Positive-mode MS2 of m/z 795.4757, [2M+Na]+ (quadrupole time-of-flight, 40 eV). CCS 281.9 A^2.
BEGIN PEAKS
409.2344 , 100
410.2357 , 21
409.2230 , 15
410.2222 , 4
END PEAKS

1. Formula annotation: C20H30N6O2
